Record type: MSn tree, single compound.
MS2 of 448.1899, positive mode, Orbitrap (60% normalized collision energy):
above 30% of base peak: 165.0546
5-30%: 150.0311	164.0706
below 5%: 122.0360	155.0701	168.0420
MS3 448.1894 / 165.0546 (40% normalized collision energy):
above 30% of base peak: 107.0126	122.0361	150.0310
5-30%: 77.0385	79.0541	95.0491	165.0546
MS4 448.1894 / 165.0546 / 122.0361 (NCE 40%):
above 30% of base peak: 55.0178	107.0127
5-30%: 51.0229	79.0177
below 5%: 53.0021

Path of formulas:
C22H30N3O5S+, minus C13H21N3O2S gives C9H9O3+, minus C2H3O gives C7H6O2+
{"adduct": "[M+H]+", "formula": "C22H29N3O5S", "smiles": "COc1cccc(OC)c1C(=O)NCCS(=O)(=O)N1CCN(Cc2ccccc2)CC1"}
